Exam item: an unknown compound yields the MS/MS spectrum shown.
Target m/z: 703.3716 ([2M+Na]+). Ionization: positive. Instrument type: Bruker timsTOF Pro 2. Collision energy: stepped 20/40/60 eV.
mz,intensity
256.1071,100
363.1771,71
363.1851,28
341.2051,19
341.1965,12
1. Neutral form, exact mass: 340.1899
2. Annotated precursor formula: C38H48N8NaO4+
3. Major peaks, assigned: 256.1071 C14H14N3O2+
4. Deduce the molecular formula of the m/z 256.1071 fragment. C14H14N3O2+
5. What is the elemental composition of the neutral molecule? C19H24N4O2
6. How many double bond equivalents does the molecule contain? 10
7. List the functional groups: amide, benzene ring, piperidine, pyrazole
8. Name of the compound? N-[2-(piperidine-1-carbonyl)phenyl]-3-propyl-1H-pyrazole-5-carboxamide
9. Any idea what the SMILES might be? CCCc1cc(C(=O)Nc2ccccc2C(=O)N2CCCCC2)[nH]n1
